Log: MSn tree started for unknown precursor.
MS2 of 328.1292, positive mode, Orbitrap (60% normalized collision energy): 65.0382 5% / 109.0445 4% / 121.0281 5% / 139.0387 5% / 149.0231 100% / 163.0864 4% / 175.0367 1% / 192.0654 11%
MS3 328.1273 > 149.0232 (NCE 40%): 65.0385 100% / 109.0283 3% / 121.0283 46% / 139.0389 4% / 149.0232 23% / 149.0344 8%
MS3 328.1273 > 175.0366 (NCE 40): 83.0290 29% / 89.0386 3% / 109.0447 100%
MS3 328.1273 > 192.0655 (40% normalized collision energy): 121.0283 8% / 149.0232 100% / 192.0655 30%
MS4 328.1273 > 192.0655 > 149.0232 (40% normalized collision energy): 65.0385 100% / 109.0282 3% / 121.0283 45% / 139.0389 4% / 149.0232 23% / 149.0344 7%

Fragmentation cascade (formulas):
C17H18N3O4+ -(C9H13N3O)-> C8H5O3+
C17H18N3O4+ -(C9H13O2)-> C8H5N3O2+
C17H18N3O4+ -(C7H8N2O)-> C10H10NO3+ -(C2H5N)-> C8H5O3+
{"adduct": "[M+H]+", "formula": "C17H17N3O4", "smiles": "O=C(NCCn1nc(C2CC2)ccc1=O)c1ccc2c(c1)OCO2"}
